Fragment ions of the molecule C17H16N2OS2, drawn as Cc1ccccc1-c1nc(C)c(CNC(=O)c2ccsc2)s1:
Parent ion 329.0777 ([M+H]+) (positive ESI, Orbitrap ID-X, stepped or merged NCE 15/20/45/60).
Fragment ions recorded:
329.0773	100
135.0262	23
110.9899	17
202.0684	16
190.0684	10
85.0106	6
159.0263	6
118.0651	5
161.0419	4
168.0808	4
91.0542	4
128.0620	3
73.0106	3
44.9794	2
